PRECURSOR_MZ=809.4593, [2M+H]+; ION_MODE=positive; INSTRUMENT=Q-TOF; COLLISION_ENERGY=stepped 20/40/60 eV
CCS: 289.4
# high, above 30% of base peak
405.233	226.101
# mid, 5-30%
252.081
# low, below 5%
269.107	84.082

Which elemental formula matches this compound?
C21H32N4O2S
Formula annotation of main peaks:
226.101 C10H16N3OS+
Diagnostic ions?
84.082 = tetrahydropyridinium (piperidine type)
Compute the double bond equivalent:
8
Proposed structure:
Cc1ncsc1C(=O)NC1CCN(C(=O)NC2CCC3CCCCC3C2)CC1
Putative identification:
N-(decahydronaphthalen-2-yl)-4-(4-methyl-1,3-thiazole-5-amido)piperidine-1-carboxamide
